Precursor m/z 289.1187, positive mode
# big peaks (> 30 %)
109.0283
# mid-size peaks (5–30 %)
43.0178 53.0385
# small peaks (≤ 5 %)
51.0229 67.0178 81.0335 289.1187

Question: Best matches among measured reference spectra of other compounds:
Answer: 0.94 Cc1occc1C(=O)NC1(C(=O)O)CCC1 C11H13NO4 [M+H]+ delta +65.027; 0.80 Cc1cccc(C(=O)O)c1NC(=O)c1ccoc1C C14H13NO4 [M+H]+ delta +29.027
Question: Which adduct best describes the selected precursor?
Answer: [M+H-H2O]+
Question: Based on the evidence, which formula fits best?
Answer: C15H18N2O5
Question: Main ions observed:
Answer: 109.0283 C6H5O2+; 53.0385 C4H5+; 43.0178 C2H3O+
Question: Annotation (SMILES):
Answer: Cc1occc1C(=O)NNC(=O)C1C2CCC(C2)C1C(=O)O
Question: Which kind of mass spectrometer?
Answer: Orbitrap ID-X, MSn scans merged into one pseudo-MS2
Question: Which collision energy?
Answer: stepped or merged NCE 15/20/40/60
